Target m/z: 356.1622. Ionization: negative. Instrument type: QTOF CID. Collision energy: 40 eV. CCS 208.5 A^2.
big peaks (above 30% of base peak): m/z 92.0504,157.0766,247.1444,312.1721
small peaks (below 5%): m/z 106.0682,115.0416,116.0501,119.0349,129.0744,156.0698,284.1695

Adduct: [M-H]-
Candidate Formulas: C19H23N3O4 (+1.7 ppm), C17H28NO5P (-2.9 ppm), C19H23F4NO (-5.9 ppm), C18H26F2NO2P (+7.2 ppm), C11H24FN5O7 (+9.8 ppm); 55 CHNOPSFCl formulas within 10 ppm
Formula: C19H23N3O4
Name: 5-methyl-1-(4-{[1-(oxan-4-yl)ethyl]carbamoyl}phenyl)-1H-pyrazole-4-carboxylic acid
Smiles: Cc1c(C(=O)O)cnn1-c1ccc(C(=O)NC(C)C2CCOCC2)cc1
